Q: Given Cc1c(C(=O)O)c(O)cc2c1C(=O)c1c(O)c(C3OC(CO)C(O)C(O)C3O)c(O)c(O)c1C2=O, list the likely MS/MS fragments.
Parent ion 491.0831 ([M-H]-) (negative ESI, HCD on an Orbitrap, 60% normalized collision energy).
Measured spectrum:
299.055|100.0
298.048|85.5
327.050|45.8
270.053|23.6
357.061|21.7
285.040|17.6
339.050|14.1
284.032|12.1
